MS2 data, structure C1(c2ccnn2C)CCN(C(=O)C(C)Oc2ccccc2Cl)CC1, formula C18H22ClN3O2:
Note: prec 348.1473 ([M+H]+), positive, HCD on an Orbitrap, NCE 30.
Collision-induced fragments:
# MZ;INTENSITY;label
56.0494;4;C3H6N+
82.0650;4;C5H8N+
84.0806;7;C5H10N+
96.0681;6;C5H8N2+
109.0759;100;C6H9N2+
122.0838;6;C7H10N2+
126.0912;5;C7H12NO+
135.0916;4;C8H11N2+
137.1073;12;C8H13N2+
155.0257;37;C8H8ClO+
164.1181;39;C9H14N3+
166.1338;38;C9H16N3+
192.1494;31;C11H18N3+
220.1445;19;C12H18N3O+
221.1523;10;
348.1468;16;C18H23ClN3O2+
